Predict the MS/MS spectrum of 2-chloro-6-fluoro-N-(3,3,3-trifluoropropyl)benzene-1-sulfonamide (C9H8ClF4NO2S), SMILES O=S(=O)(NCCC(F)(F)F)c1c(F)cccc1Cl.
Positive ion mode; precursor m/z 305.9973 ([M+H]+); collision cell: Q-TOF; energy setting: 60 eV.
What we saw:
(108.984 100)[C6H2Cl+] (128.990 76)[C6H3ClF+]
(116.991 49) (74.015 23)[C6H2+]
(94.021 16)[C6H3F+] (93.013 11)[C6H2F+]
(144.986 8) (156.998 5)
